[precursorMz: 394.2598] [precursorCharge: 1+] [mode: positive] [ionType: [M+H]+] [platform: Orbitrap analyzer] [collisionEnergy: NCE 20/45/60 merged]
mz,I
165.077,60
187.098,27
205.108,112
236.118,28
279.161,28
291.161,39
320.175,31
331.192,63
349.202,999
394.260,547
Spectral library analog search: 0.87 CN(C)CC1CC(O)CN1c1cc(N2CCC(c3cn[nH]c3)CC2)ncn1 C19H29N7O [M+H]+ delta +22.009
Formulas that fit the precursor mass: C23H31N5O (-0.9 ppm), C18H31F4N5 (+2.5 ppm), C22H35NO5 (+2.5 ppm), C20H37F2NO2S (+3.1 ppm), C20H32FN5O2 (-3.8 ppm); 12 CHNOPSFCl formulas within 5 ppm
Give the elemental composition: C23H31N5O
What's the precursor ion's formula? C23H32N5O+
Name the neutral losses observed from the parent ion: C2H7N (dimethylamine or ethylamine) to 349.202
Give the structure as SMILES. CN(C)CC1CC(O)CN1c1cc(N2CCC(=Cc3ccccc3)CC2)ncn1
